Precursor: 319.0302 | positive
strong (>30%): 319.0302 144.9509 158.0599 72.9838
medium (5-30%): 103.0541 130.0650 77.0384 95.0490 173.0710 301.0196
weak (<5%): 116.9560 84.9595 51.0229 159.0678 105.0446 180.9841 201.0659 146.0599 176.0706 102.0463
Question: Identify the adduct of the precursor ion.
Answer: [M+H]+
Question: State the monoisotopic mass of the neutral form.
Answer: 318.0230
Question: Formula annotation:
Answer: C15H11ClN2O2S
Question: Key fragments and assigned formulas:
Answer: 173.0710 C10H9N2O+, 158.0599 C10H8NO+, 144.9509 C5H2ClOS+, 130.0650 C9H8N+, 77.0384 C6H5+
Question: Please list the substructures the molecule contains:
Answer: amide, pyridine, furan, thiophene, aryl chloride
Question: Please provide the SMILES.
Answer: O=C(NCc1cncc(-c2ccoc2)c1)c1ccc(Cl)s1
Question: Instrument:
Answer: Orbitrap ID-X, MSn scans merged into one pseudo-MS2
Question: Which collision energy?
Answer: merged NCE 20/40/45/60
